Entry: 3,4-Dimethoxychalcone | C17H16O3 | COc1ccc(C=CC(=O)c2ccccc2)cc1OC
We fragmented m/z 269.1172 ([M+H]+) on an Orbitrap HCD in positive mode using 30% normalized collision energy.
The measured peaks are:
mass = 91.054 | ab = 0.127 | id = C7H7+
mass = 95.049 | ab = 0.028 | id = C6H7O+
mass = 103.054 | ab = 0.029 | id = C8H7+
mass = 105.033 | ab = 1.000 | id = C7H5O+
mass = 131.049 | ab = 0.320 | id = C9H7O+
mass = 139.075 | ab = 0.030 | id = C8H11O2+
mass = 163.075 | ab = 0.055 | id = C10H11O2+
mass = 167.086 | ab = 0.026
mass = 191.070 | ab = 0.455 | id = C11H11O3+
mass = 238.099 | ab = 0.025 | id = C16H14O2+
mass = 251.107 | ab = 0.050 | id = C17H15O2+
mass = 269.118 | ab = 0.421 | id = C17H17O3+
